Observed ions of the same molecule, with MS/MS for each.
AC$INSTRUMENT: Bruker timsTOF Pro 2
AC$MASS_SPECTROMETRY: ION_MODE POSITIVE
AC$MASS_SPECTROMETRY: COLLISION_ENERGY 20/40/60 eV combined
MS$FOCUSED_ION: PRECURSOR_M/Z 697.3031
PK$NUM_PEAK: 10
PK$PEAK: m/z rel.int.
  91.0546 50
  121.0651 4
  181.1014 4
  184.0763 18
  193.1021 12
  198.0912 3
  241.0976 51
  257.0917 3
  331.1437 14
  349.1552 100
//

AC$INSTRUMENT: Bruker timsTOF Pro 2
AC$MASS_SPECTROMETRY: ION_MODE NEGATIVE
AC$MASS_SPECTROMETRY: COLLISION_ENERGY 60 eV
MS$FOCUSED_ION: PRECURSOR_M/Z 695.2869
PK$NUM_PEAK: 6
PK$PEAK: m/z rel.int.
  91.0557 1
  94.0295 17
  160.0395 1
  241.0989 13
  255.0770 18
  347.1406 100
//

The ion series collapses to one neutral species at 348.1479 from 697.3031 as [2M+H]+, 348.1471 from 695.2869 as [2M-H]-.
Formula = C21H20N2O3
Fragments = from the [2M-H]- precursor, 347.1406 C21H19N2O3-, 255.0770 C14H11N2O3-, 241.0989 C14H13N2O2-, 94.0295 C5H4NO-
Smiles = O=C(NCc1cccc(COCc2ccccc2)c1)c1cc[nH]c(=O)c1
